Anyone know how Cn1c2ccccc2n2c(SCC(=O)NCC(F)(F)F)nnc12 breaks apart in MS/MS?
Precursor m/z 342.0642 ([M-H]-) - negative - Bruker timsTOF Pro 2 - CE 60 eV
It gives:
strong (>30%): 156.0445
medium (5-30%): 171.0674 [C9H7N4-] 129.0337
Ion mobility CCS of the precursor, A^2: 170.7
